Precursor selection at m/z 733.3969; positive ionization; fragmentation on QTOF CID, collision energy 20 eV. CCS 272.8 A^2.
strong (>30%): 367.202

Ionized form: [2M+H]+
Monoisotopic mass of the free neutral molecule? 366.1943
Give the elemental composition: C22H26N2O3
Deduce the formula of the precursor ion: C44H53N4O6+
